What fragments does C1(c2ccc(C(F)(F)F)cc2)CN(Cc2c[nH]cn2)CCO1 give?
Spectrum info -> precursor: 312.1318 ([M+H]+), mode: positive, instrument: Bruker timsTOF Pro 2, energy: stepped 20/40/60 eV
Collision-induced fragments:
312.133 727 C15H17F3N3O+
232.095 961 C11H13F3NO+
214.084 98 C11H11F3N+
188.069 57 C9H9F3N+
187.062 36 C9H8F3N+
177.052 40 C11H7F2+
166.047 22 C9H6F2N+
159.042 54 C8H6F3+
153.052 30
148.056 22
133.045 53 C9H6F+
130.065 25 C9H8N+
81.045 999
Collision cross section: 173.4
